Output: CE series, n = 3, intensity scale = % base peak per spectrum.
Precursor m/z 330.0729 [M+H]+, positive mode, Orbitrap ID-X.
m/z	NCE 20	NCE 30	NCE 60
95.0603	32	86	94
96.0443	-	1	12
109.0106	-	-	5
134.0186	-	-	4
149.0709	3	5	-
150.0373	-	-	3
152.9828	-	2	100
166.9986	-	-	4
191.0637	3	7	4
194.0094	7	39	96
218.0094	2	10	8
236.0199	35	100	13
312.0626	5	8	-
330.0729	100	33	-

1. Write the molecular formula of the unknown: C16H15N3OS2
2. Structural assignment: Cc1nc(-c2cccs2)c(CCC(=O)Nc2ccccn2)s1
